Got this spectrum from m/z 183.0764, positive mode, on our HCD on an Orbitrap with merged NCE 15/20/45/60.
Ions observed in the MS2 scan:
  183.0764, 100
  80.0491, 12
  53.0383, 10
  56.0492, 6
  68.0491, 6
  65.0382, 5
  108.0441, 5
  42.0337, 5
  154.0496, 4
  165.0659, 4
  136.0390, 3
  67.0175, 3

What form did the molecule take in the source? [M+H]+. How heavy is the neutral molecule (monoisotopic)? 182.0691. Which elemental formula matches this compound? C8H10N2O3. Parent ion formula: C8H11N2O3+. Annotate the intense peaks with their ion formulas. 165.0659 C8H9N2O2+, 136.0390 C7H6NO2+, 108.0441 C6H6NO+. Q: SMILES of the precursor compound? OC(=O)c1c(C)c(C)nn(C)c1=O. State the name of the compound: 2,5,6-trimethyl-3-oxo-2,3-dihydropyridazine-4-carboxylic acid.
